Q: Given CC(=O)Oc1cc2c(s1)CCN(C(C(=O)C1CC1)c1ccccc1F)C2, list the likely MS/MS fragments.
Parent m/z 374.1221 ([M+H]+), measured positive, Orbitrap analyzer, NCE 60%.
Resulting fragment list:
41.0384 : 2
109.0444 : 48
129.0695 : 11
134.0523 : 5
135.0601 : 16
147.0602 : 7
149.0394 : 24
149.0758 : 100
162.0474 : 3
177.0709 : 31
